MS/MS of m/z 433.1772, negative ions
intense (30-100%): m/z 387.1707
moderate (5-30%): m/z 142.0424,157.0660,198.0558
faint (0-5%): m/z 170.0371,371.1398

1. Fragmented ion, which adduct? [M+HCOO]-
2. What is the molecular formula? C24H24N2O3
3. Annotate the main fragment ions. 387.1707 C24H23N2O3-; 198.0558 C12H8NO2-; 157.0660 C11H9O-; 142.0424 C10H6O-
4. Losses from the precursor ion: CH2O2 (formic acid from the adduct) to 387.1707
5. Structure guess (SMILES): COc1ccc(C(=O)NCC2CC(=O)N(C)C2c2ccccc2)c2ccccc12
6. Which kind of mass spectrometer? Bruker timsTOF Pro 2
7. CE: stepped 20/40/60 eV
8. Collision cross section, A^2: 206.7
